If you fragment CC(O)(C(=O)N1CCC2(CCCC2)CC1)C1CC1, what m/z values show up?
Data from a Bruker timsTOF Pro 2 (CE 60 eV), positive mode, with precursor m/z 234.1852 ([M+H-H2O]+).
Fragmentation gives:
95.0856 374 C7H11+
93.0702 148 C7H9+
91.0539 101 C7H7+
81.0696 999 C6H9+
79.0544 825 C6H7+
77.0383 277 C6H5+
67.0540 389 C5H7+
65.0385 110 C5H5+
